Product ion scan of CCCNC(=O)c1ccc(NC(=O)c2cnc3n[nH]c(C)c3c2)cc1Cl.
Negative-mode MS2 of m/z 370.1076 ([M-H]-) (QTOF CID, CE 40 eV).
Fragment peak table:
106.041(8), 116.014(7), 132.057(100), 151.991(71), 159.020(6), 237.044(16), 248.069(6), 249.079(32), 285.055(15), 327.102(7), 342.099(5), 370.109(97)
Ion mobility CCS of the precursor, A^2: 197.5
